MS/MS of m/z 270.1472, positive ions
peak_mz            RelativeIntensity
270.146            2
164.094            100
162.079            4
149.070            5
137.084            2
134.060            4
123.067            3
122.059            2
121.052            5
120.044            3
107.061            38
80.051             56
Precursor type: [M+H]+. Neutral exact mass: 269.1389. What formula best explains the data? C13H15N7. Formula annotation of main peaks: 164.094 C7H10N5+, 162.079 C7H8N5+, 149.070 C6H7N5+, 121.052 C5H5N4+, 107.061 C6H7N2+. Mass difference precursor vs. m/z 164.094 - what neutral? C6H6N2. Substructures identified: imidazole, pyrimidine. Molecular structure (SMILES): n1cnc(N(C)C)c2ncn(Cc3cnc(C)nc3)c12. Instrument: Bruker timsTOF Pro 2. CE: 40 eV. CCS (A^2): 163.9.
